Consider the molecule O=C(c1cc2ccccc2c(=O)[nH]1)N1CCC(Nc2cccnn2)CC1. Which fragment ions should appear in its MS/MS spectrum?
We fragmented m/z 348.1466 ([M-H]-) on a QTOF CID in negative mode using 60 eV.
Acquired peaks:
intense: m/z 94.041 [C4H4N3-] / 144.045 [C9H6NO-]
moderate: m/z 116.050 [C8H6N-] / 120.057 [C6H6N3-]
faint: m/z 93.046 [C5H5N2-] / 115.042 [C8H5N-]
